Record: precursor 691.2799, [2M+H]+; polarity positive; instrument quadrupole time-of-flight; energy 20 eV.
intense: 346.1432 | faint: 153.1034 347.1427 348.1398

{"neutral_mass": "345.1356", "formula": "C17H20ClN5O", "fragments": "346.1432 C17H21ClN5O+; 153.1034 C8H13N2O+", "smiles": "Cn1c(CN2CCCC3C(=O)NCC32)nnc1-c1ccc(Cl)cc1"}
